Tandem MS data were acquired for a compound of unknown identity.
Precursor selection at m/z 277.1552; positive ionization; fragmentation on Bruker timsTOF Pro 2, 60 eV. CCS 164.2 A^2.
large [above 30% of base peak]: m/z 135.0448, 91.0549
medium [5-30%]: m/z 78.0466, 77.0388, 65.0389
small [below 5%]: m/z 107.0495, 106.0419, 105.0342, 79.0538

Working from [M+H]+: M = 277.1552 - 1.0073 = 276.1479 Da.
13 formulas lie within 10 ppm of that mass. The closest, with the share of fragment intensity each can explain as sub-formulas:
C8H20N8OS -0.6 ppm, 97%
C15H20N2O3 +1.9 ppm, 100%
C12H21FN2O4 -2.2 ppm, 94%
Fragment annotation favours C15H20N2O3, with a +1.9 ppm error and RDBE of 7.
Subformula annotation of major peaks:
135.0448 C8H7O2+, loss of C7H14N2O
105.0342 C7H5O+, loss of C8H16N2O2
91.0549 C7H7+, loss of C8H14N2O3; benzyl/tropylium
79.0538 C6H7+, loss of C9H14N2O3
78.0466 C6H6+, loss of C9H15N2O3
77.0388 C6H5+, loss of C9H16N2O3; phenyl
Q: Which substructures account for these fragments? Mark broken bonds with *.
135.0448 *c1cccc(OC)c1OC
Pretty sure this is COc1cccc(CNc2cc(C(C)C)on2)c1OC - formula checks out as C15H20N2O3.
